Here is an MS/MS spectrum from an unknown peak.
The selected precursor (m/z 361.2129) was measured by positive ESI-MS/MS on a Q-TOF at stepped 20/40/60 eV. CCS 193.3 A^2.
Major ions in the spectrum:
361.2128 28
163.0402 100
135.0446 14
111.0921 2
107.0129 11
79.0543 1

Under [M+H]+, neutral M equals 361.2129 - 1.0073 = 360.2056 Da.
10 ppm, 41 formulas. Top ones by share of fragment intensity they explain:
C13H28N8O2S +0.1 ppm, 100%
C20H28N2O4 +2.0 ppm, 100%
C11H27F3N8S +6.9 ppm, 90%
Parsimony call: C20H28N2O4 (+2.0 ppm, RDBE 8) beats C13H28N8O2S, which covers the fragments equally but needs more heteroatom kinds.
Going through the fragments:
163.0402 C9H7O3+, loss of C11H22N2O
135.0446 C8H7O2+, loss of C12H22N2O2
107.0129 C6H3O2+, loss of C14H26N2O2
Substructures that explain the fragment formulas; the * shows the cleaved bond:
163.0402 *C(=O)c1ccc2c(c1)OCCO2
135.0446 *c1ccc2c(c1)OCCO2
Verdict: 1-(2,3-dihydro-1,4-benzodioxine-6-carbonyl)-N-(3-methylbutan-2-yl)piperidine-4-carboxamide, formula C20H28N2O4, SMILES CC(C)C(C)NC(=O)C1CCN(C(=O)c2ccc3c(c2)OCCO3)CC1.
